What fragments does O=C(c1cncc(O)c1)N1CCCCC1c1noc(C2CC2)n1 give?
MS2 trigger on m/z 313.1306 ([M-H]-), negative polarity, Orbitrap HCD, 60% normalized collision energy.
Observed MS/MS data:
# MZ, rel. int. %, assignment
109.040, 100, C5H5N2O-
203.082, 15, C11H11N2O2-
93.021, 11, 
41.014, 11, CHN2-
201.066, 9, C11H9N2O2-
175.050, 8, C9H7N2O2-
41.998, 7, CNO-
68.001, 7, C2N2O-
94.029, 6, C5H4NO-
160.027, 5, C8H4N2O2-
119.024, 4, C6H3N2O-
161.035, 2, C8H5N2O2-
